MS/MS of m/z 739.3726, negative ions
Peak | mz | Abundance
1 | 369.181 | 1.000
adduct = [2M-H]-
neutral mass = 370.1893
formula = C21H26N2O4
precursor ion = C42H51N4O8-
fragments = 369.181 C21H25N2O4-
instrument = Bruker timsTOF Pro 2
collision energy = 20 eV
ccs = 265.4
